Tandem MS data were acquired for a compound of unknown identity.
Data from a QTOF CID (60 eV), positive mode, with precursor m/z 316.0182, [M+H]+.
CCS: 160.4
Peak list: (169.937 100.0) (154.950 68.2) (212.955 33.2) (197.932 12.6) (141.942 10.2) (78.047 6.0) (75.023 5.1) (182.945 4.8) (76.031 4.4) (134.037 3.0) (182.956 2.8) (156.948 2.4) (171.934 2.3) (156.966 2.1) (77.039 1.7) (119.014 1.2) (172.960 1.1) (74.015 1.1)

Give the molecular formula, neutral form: C12H14BrNO4
Please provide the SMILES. COc1cc(Br)ccc1C(=O)NCCCC(=O)O
Which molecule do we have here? 4-[(4-bromo-2-methoxyphenyl)formamido]butanoic acid
